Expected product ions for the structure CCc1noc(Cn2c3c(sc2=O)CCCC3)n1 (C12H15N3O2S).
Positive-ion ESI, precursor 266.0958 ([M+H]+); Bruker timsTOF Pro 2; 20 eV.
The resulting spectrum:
108.0813 <0.14>; 111.0560 <0.18> "C5H7N2O+"; 112.0636 <0.13> "C5H8N2O+"; 113.0717 <0.11> "C5H9N2O+"; 140.0536 <0.31> "C7H10NS+"; 151.0871 <0.11>; 155.0643 <0.08>; 156.0484 <1.00> "C7H10NOS+"; 166.0321 <0.04> "C8H8NOS+"; 168.0485 <0.59> "C8H10NOS+"; 183.0595 <0.09>; 196.0423 <0.04>; 206.1292 <0.34>; 238.1009 <0.07> "C11H16N3OS+"; 266.0960 <0.69> "C12H16N3O2S+"
